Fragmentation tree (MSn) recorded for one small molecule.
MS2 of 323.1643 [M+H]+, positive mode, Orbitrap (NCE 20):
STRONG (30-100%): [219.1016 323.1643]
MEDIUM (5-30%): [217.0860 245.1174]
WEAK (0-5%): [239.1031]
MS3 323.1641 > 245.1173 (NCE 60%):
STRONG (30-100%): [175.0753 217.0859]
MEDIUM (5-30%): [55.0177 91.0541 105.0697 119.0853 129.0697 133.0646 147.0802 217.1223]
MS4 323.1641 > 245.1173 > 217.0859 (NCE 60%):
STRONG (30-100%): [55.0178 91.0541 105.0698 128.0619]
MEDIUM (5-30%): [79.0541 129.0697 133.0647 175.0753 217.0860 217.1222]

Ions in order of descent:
C21H23O3+ -(C6H6)-> C15H17O3+ -(C2H4)-> C13H13O3+
{"formula": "C21H22O3", "smiles": "O=C1CCCC2=C1C(CCc1ccccc1)C1=C(CCCC1=O)O2", "name": "9-(2-Phenylethyl)-3,4,5,6,7,9-hexahydro-1H-xanthene-1,8(2H)-dione"}
